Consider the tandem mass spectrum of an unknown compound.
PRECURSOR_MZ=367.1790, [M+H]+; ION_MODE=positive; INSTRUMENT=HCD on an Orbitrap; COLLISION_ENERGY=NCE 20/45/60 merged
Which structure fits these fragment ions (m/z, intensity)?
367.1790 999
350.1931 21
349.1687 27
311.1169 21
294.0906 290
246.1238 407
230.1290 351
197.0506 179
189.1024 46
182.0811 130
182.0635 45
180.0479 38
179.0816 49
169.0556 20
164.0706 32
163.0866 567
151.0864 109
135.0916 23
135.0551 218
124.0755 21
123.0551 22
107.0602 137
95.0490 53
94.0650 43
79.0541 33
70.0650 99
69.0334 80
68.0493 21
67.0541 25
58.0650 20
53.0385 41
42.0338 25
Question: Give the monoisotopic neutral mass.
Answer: 366.1726
Question: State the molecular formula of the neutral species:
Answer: C17H26N4O3S
Question: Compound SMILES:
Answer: O=S(=O)(NCC(C)C)c1c(-c2nc(C3CC3)no2)c(C)n(CC)c1C
Question: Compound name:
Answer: 4-(3-CYCLOPROPYL-1,2,4-OXADIAZOL-5-YL)-1-ETHYL-2,5-DIMETHYL-N-(2-METHYLPROPYL)-1H-PYRROLE-3-SULFONAMIDE
